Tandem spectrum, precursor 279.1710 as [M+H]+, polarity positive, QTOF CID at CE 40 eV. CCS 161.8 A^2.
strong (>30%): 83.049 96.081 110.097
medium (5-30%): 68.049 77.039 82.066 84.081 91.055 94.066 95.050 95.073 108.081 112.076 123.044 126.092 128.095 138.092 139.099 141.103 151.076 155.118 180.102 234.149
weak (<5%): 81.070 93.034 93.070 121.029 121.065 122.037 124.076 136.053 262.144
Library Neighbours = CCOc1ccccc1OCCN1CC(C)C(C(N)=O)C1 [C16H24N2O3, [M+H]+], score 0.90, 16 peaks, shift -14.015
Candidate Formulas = C12H23FN2O4 (-1.7 ppm), C15H22N2O3 (+2.4 ppm), C15H22F4 (-7.3 ppm); 13 CHNOPSFCl formulas within 10 ppm
Formula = C15H22N2O3
Rdbe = 6
Name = (3S,4S)-1-[2-(2-methoxyphenoxy)ethyl]-4-methylpyrrolidine-3-carboxamide
Smiles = COc1ccccc1OCCN1CC(C)C(C(N)=O)C1
